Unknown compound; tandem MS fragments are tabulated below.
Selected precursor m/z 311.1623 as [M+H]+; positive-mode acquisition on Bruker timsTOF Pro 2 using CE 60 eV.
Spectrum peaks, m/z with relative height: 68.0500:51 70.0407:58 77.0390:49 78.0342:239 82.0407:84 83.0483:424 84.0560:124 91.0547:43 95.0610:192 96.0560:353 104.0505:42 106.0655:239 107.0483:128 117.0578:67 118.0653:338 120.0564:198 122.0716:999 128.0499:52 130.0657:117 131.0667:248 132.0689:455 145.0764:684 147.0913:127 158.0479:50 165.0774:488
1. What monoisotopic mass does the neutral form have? 310.1542
2. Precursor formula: C16H19N6O+
3. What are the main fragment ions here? 165.0774 C7H9N4O+; 145.0764 C9H9N2+; 132.0689 C8H8N2+; 122.0716 C6H8N3+; 118.0653 C8H8N+; 96.0560 C4H6N3+; 83.0483 C5H7O+; 78.0342 C5H4N+
4. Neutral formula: C16H18N6O
5. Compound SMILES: Cn1ccc2ccc(NC(=O)NC3CCc4ncnn4C3)cc21
